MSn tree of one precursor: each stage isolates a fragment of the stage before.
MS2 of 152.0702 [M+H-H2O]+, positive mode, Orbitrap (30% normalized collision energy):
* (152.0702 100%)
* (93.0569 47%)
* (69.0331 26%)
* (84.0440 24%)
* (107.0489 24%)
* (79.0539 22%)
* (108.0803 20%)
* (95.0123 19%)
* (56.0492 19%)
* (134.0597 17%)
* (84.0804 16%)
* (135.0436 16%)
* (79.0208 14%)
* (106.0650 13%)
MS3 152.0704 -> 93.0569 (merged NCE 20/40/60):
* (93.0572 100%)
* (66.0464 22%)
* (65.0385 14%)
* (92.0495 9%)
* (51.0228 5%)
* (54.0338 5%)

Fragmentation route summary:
C8H10NO2+ -(C2H3O2)-> C6H7N+
Neutral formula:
C8H11NO3
Connectivity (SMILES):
O=C(O)C1(C(=O)NC2CC2)CC1
